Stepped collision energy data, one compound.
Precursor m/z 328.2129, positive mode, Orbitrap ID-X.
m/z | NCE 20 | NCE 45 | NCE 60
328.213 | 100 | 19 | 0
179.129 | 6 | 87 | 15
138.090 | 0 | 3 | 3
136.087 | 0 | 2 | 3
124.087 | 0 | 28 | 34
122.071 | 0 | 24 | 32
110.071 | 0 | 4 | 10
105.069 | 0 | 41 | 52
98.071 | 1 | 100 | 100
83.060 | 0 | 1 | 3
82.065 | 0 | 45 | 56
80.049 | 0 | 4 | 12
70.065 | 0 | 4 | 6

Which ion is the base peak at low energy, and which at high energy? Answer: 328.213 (C18H26N5O+) and 98.071 (C4H8N3+), respectively.
What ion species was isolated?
[M+H]+
Assigned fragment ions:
179.129 C9H15N4+, 124.087 C6H10N3+, 122.071 C6H8N3+, 105.069 C8H9+, 98.071 C4H8N3+, 82.065 C5H8N+, 80.049 C5H6N+
Formula:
C18H25N5O
Any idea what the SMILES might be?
Cc1ccc(CNC(=O)CN2CCN(c3nccn3C)CC2)cc1
